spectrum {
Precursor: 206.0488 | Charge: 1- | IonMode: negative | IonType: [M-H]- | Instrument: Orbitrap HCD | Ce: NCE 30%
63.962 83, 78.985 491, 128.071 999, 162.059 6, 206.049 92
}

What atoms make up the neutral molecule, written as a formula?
C7H13NO4S
RDB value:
2
Moieties:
carboxylic acid, sulfonamide, piperidine
Best-matching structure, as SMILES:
C1CCN(S(C)(=O)=O)C(C(=O)O)C1
Structure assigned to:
1-(methylsulfonyl)piperidine-2-carboxylic acid
